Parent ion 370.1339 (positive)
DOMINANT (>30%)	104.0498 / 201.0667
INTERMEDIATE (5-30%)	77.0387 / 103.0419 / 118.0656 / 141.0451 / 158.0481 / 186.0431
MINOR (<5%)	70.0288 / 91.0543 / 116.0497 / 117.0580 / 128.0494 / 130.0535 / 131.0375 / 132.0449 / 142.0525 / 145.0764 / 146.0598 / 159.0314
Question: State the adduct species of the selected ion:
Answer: [M+H]+
Question: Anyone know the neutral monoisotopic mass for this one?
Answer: 369.1259
Question: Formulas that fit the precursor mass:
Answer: C18H19N5O2S (+1.8 ppm), C25H20ClN (-4.9 ppm), C10H15F4N9O2 (-5.0 ppm), C15H20ClF4N3O (+9.5 ppm); 94 CHNOPSFCl formulas within 10 ppm
Question: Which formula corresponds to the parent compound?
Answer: C18H19N5O2S
Question: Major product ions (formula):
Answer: 201.0667 C11H9N2O2+; 141.0451 C9H5N2+; 77.0387 C6H5+
Question: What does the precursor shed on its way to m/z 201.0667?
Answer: C7H11N3S
Question: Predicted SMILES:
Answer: COc1cn(-c2ccccc2)nc1C(=O)N1CCN(c2nccs2)CC1
Question: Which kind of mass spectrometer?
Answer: Bruker timsTOF Pro 2
Question: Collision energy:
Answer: 60 eV
Question: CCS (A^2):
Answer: 186.3
